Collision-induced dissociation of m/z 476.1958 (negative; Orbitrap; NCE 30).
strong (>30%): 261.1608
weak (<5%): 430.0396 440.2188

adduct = [M+Cl]-
formula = C24H31N3O5
fragments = 261.1608 C15H21N2O2-
groups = amide; methoxy; urea; benzene ring; piperidine
smiles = COc1cccc(CNC(=O)C2(C)CCCN(C(=O)Nc3cc(OC)cc(OC)c3)C2)c1
name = N1-(3,5-DIMETHOXYPHENYL)-N3-[(3-METHOXYPHENYL)METHYL]-3-METHYLPIPERIDINE-1,3-DICARBOXAMIDE
